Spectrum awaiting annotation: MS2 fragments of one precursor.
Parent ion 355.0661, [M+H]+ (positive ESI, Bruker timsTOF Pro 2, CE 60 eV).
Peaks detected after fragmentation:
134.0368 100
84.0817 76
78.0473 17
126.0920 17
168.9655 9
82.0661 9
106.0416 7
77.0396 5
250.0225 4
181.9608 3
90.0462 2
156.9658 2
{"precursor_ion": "C15H20BrN2O3+", "fragments": "134.0368 C8H6O2+, 84.0817 C5H10N+, 78.0473 C6H6+", "formula": "C15H19BrN2O3", "smiles": "C(C(=O)O)(c1ccccc1Br)N1CCCC(NC(C)=O)C1"}
